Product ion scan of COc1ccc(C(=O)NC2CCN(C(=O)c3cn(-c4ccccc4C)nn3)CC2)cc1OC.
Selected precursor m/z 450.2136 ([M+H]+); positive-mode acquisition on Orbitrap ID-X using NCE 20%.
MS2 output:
165.0546	100
247.1440	45
82.0650	29
160.0756	21
241.1334	14
268.1557	8
158.0600	7
450.2123	4
265.1545	4
84.0807	3
